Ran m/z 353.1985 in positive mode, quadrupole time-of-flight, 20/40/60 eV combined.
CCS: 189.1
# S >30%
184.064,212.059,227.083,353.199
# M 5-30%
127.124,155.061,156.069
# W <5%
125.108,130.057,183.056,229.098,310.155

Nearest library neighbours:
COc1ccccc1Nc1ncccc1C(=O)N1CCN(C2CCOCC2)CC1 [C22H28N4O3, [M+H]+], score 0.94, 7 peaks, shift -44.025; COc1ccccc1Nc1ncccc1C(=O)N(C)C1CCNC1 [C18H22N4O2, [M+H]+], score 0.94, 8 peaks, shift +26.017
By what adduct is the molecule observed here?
[M+H]+
Empirical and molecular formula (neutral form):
C20H24N4O2
Assign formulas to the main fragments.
227.083 C13H11N2O2+, 212.059 C12H8N2O2+, 184.064 C11H8N2O+, 183.056 C11H7N2O+, 156.069 C10H8N2+, 155.061 C10H7N2+, 127.124 C7H15N2+
Calculate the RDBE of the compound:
11
Elucidated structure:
O=C(c1cccnc1Nc1ccccc1OC)N1CCN2CCCC2C1
Exam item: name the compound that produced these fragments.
N-(2-methoxyphenyl)-3-{octahydropyrrolo[1,2-a]pyrazine-2-carbonyl}pyridin-2-amine
